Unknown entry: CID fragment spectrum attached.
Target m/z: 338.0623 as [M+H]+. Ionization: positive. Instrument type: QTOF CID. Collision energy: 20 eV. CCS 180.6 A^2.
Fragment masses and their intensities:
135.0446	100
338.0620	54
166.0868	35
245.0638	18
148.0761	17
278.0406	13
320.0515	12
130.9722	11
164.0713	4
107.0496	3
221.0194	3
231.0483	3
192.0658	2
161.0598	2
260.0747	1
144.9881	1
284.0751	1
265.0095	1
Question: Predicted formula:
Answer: C16H16ClNO3S
Question: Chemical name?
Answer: 4-{[3-(5-chlorothiophen-2-yl)-N-methylpropanamido]methyl}benzoic acid
Question: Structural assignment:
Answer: CN(Cc1ccc(C(=O)O)cc1)C(=O)CCc1ccc(Cl)s1
